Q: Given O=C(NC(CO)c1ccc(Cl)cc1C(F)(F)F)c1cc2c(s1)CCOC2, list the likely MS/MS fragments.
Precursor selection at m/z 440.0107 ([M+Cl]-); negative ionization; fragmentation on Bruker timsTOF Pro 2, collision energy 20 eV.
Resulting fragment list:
# S, > 30 %
374.024 [C16H12ClF3NO2S-] 404.034 [C17H14ClF3NO3S-]
# M, 5–30 %
334.013 354.018 [C16H11ClF2NO2S-] 440.010
